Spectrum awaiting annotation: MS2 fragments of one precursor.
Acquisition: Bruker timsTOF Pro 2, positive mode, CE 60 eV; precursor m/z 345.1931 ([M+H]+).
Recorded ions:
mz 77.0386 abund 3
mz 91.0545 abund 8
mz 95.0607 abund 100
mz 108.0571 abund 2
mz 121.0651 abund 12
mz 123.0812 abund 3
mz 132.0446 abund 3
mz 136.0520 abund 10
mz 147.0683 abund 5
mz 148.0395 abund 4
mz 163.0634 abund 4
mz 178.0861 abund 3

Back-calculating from [M+H]+, 345.1931 - 1.0073 yields a neutral mass of 344.1858 Da.
Mass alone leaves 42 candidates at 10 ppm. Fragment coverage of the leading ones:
C11H24N10OS +0.9 ppm, 100%
C18H24N4O3 +2.9 ppm, 100%
C12H25N8O2P +5.9 ppm, 100%
Parsimony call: C18H24N4O3 (+2.9 ppm, RDBE 9) beats C11H24N10OS, which covers the fragments equally but needs more heteroatom kinds.
Candidate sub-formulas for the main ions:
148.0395 C8H6NO2+, loss of C10H19N3O
121.0651 C8H9O+, loss of C10H16N4O2
95.0607 C5H7N2+, loss of C13H18N2O3
91.0545 C7H7+, loss of C11H18N4O3
Interpreted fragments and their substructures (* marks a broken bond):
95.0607 *Cc1cnn(C)c1
What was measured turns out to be COc1cc(OC)cc(N2CCC(N(C)Cc3cnn(C)c3)C2=O)c1, i.e. C18H24N4O3.
